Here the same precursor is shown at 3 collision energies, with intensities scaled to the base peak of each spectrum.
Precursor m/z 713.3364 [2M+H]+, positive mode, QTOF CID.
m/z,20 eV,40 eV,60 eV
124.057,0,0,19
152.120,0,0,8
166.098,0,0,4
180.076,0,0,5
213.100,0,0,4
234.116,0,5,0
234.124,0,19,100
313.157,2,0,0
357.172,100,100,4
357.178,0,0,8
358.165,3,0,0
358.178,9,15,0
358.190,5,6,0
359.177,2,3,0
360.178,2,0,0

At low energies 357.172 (C19H22FN4O2+) dominates the spectrum; 234.124 (C12H16N3O2+) does so at high energies.
1. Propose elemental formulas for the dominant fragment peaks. 357.172 C19H22FN4O2+, 234.124 C12H16N3O2+
2. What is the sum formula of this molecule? C19H21FN4O2
3. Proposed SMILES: O=C(C1CC(=O)N(c2ccccc2F)C1)N1CCC(c2ccn[nH]2)CC1
4. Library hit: 1-(2-fluorophenyl)-4-[4-(1H-pyrazol-5-yl)piperidine-1-carbonyl]pyrrolidin-2-one
